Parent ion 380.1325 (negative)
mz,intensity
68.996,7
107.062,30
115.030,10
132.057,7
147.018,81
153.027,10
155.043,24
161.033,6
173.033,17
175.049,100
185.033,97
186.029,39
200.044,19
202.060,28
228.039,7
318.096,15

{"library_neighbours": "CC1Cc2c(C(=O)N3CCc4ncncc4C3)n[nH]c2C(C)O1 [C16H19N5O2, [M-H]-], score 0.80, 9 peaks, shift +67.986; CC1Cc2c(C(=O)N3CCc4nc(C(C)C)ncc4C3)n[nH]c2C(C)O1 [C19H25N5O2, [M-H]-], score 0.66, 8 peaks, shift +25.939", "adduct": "[M-H]-", "formula": "C17H18F3N5O2", "fragments": "186.029 C7H3F3N3-, 185.033 C8H4F3N2-, 175.049 C7H6F3N2-, 147.018 C5H2F3N2-, 107.062 C6H7N2-", "smiles": "CC1Cc2c(C(=O)N3CCc4nc(C(F)(F)F)ncc4C3)n[nH]c2C(C)O1", "instrument": "Bruker timsTOF Pro 2", "collision_energy": "60 eV", "ccs": "191.9"}
